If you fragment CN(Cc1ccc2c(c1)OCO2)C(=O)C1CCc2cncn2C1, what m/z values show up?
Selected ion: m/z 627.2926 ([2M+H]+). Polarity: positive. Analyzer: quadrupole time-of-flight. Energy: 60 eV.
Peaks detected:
135.045 28 C8H7O2+
314.151 100 C17H20N3O3+
Collision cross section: 253.0
